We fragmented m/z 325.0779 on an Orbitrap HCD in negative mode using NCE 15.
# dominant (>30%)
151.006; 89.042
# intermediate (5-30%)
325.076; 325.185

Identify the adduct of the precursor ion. [M-H]-
Based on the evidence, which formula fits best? C14H19ClN2O3Si
Propose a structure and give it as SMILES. C[Si](C)(C)CCOCn1ccc2c(Cl)c(C(=O)O)cnc21
